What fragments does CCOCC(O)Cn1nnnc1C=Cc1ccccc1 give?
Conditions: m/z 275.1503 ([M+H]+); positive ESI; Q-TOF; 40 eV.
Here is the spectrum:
strong (>30%): 130.065 173.083
medium (5-30%): 103.054 128.050 115.055 116.062 91.055 118.065 77.039
weak (<5%): 104.050 117.057
